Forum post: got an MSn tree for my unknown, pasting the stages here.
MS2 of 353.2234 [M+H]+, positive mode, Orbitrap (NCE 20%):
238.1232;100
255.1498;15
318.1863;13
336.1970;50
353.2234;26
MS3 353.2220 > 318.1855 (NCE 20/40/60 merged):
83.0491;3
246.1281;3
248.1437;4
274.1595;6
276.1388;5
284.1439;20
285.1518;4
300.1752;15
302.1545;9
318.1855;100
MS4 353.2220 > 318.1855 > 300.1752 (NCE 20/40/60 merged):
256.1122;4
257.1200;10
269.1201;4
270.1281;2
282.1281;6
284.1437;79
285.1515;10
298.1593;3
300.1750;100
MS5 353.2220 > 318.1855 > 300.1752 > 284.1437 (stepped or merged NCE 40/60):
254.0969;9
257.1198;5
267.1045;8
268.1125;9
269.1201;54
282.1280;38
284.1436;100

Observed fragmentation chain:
C22H29N2O2+ -(H5NO)-> C22H24NO+ -(H2O)-> C22H22N+ -(CH4)-> C21H18N+
Based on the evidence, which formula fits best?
C22H28N2O2
Top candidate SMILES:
CC(C)c1ccc(-c2ccc(NC3CCC(O)CC3)c(C(N)=O)c2)cc1
Chemical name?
Grp94 Inhibitor-1
